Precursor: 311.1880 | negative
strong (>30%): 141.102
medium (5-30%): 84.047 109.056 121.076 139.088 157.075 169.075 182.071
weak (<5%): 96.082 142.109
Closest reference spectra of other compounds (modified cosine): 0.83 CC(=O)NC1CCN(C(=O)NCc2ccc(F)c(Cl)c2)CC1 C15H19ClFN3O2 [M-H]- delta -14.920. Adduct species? [M-H]-. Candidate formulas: C18H24N4O (+0.8 ppm), C14H29FO6 (+1.5 ppm), C17H28O5 (+5.1 ppm), C11H21FN10 (+5.8 ppm); 21 CHNOPSFCl formulas within 10 ppm. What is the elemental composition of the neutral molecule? C18H24N4O. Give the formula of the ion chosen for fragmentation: C18H23N4O-. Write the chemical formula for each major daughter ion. 182.071 C11H8N3-, 169.075 C11H9N2-, 157.075 C10H9N2-, 141.102 C7H13N2O-, 139.088 C7H11N2O-, 121.076 C7H9N2-, 96.082 C6H10N-. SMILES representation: Cc1ccc(-c2n[nH]cc2CN2CC(C(N)=O)CCC2C)cc1. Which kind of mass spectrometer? Bruker timsTOF Pro 2. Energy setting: 60 eV. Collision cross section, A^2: 177.9.
